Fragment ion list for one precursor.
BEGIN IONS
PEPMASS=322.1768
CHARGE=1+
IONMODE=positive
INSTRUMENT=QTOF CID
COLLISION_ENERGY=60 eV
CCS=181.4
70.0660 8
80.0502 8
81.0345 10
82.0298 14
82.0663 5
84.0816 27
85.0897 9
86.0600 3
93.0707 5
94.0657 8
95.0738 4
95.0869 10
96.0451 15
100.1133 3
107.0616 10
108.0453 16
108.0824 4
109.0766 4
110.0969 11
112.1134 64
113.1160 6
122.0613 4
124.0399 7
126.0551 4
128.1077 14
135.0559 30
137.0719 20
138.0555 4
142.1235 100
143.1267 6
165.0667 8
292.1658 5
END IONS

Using [M+H]+, the arithmetic 322.1768 - 1.0073 gives 321.1695 Da for M.
10 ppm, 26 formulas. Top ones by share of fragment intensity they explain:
C9H23N9O2S -0.1 ppm, 89%
C16H23N3O4 +2.1 ppm, 97%
C10H24N7O3P +5.3 ppm, 89%
C14H20FN7O -5.6 ppm, 96%
Tied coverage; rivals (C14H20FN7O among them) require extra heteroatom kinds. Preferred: C16H23N3O4, +2.1 ppm, RDBE 7.
Subformula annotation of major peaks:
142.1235 C8H16NO+, loss of C8H8N2O3
137.0719 C7H9N2O+, loss of C9H15NO3
135.0559 C7H7N2O+, loss of C9H17NO3
112.1134 C7H14N+, loss of C9H10N2O4
108.0453 C6H6NO+, loss of C10H18N2O3
96.0451 C5H6NO+, loss of C11H18N2O3
84.0816 C5H10N+, loss of C11H14N2O4
It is 3-[2-oxo-2-(2,2,6-trimethylmorpholin-4-yl)ethyl]-3H,4H,5H,7H,8H-pyrano[4,3-d]pyrimidin-4-one, C16H23N3O4; SMILES string CC1CN(C(=O)Cn2cnc3c(c2=O)COCC3)CC(C)(C)O1.
